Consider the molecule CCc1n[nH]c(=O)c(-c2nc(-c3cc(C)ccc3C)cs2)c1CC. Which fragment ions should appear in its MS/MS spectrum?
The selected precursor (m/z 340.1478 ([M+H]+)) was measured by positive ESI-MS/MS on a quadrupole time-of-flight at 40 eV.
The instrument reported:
mz:
129.0705 340.1484 178.0982 240.0849 148.0347 163.0582 128.0626 207.1049
Relative:
100 65 31 25 15 13 13 12
CCS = 182.8
